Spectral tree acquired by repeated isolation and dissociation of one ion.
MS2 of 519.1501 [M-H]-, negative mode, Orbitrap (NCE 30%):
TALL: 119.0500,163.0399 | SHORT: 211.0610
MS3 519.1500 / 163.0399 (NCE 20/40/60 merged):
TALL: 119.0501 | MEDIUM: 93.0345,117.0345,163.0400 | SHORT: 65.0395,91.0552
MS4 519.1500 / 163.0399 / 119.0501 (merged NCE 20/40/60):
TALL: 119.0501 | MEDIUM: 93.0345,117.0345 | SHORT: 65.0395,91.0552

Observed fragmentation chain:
C25H27O12-, minus C16H20O9 gives C9H7O3-, minus CO2 gives C8H7O-
Formula	C25H28O12
Smiles	COc1cc(C(=O)OCC2OC(Oc3ccccc3C=CC(=O)O)C(O)C(O)C2O)cc(OC)c1OC
